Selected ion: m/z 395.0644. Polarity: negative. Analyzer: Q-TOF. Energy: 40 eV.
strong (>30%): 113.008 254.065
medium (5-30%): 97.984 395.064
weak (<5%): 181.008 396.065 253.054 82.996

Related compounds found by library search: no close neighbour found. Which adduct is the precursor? [M-H]-. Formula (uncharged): C19H16N4O2S2. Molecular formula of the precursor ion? C19H15N4O2S2-. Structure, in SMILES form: COc1ccsc1C(=O)Nc1nc(-c2ccccc2)c(-c2nccn2C)s1. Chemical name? 3-methoxy-N-[5-(1-methyl-1H-imidazol-2-yl)-4-phenyl-1,3-thiazol-2-yl]thiophene-2-carboxamide.
